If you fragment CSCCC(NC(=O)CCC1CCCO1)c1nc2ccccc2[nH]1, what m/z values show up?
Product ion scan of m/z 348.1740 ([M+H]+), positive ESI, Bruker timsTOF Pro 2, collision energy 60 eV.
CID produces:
77.039 = 8 "C6H5+"
79.055 = 29 "C6H7+"
81.034 = 15 "C5H5O+"
81.070 = 44 "C6H9+"
83.049 = 7 "C5H7O+"
85.029 = 81 "C4H5O2+"
92.050 = 6 "C6H6N+"
109.065 = 9 "C7H9O+"
119.061 = 34 "C7H7N2+"
127.076 = 18 "C7H11O2+"
130.065 = 7 "C9H8N+"
131.061 = 7 "C8H7N2+"
132.066 = 4 "C8H8N2+"
145.077 = 63 "C9H9N2+"
156.069 = 7 "C10H8N2+"
157.077 = 100 "C10H9N2+"
CCS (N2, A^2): 182.5
